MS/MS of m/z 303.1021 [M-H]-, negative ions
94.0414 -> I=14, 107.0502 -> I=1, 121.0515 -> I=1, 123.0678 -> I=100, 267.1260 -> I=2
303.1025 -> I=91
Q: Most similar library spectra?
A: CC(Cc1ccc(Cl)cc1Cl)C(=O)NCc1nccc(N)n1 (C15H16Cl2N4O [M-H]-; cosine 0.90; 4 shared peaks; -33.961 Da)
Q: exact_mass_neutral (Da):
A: 304.1091
Q: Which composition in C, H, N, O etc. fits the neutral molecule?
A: C15H17ClN4O
Q: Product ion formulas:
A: 123.0678 C5H7N4-, 94.0414 C4H4N3-
Q: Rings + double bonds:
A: 9
Q: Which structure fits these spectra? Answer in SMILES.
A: CC(Cc1ccc(Cl)cc1)C(=O)NCc1nccc(N)n1
Q: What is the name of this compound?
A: N-[(4-aminopyrimidin-2-yl)methyl]-3-(4-chlorophenyl)-2-methylpropanamide
Q: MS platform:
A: Bruker timsTOF Pro 2
Q: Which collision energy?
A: stepped 20/40/60 eV
Q: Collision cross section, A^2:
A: 175.7
